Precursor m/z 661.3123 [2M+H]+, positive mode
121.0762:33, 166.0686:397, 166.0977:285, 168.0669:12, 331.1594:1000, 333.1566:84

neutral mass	330.1514
formula	C17H22N4OS
smiles	Cc1csc(C2(NC(=O)C3CCc4[nH]cnc4C3)CCCC2)n1
name	N-[1-(4-methyl-1,3-thiazol-2-yl)cyclopentyl]-4,5,6,7-tetrahydro-1H-1,3-benzodiazole-5-carboxamide
instrument	Bruker timsTOF Pro 2
collision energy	stepped 20/40/60 eV
ccs	246.4
